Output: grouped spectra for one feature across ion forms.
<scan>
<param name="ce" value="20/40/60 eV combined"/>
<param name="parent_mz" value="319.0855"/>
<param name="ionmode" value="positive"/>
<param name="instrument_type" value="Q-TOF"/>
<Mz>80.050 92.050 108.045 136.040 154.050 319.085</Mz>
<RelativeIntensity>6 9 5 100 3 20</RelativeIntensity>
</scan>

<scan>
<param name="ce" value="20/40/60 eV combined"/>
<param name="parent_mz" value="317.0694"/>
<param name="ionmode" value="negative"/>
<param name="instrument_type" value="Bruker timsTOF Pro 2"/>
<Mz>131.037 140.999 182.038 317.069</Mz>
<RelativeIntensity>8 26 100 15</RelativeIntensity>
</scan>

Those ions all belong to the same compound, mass 318.0782 from 319.0855 as [M+H]+, 318.0767 from 317.0694 as [M-H]-.
What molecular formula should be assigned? C16H15ClN2O3. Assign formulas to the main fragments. from the [M-H]- precursor, 182.038 C9H9ClNO-. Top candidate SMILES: Cc1cc(=O)c(C(=O)N2CC(C)Oc3c(Cl)cccc32)c[nH]1.
